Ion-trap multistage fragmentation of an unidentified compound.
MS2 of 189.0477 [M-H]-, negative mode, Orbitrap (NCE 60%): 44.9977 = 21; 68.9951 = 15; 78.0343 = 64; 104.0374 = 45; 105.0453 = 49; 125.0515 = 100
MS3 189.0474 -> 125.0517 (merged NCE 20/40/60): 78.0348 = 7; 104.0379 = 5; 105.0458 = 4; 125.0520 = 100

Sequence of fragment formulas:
C7H7F2N2O2- -(CHFO2)-> C6H6FN2-
Q: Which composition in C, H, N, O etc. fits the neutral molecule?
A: C7H8F2N2O2
Q: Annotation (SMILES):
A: Cc1cc(C(F)F)nn1CC(=O)O
